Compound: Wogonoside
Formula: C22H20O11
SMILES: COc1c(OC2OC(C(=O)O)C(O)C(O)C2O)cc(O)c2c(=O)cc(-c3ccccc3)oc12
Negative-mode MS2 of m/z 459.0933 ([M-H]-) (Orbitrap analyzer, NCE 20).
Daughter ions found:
283.060 = 1000 [C16H11O5-]
175.025 = 207 [C6H7O6-]
113.025 = 655 [C5H5O3-]
103.004 = 44 [C3H3O4-]
99.009 = 45 [C4H3O3-]
95.014 = 66 [C5H3O2-]
85.030 = 115 [C4H5O2-]
59.014 = 65 [C2H3O2-]
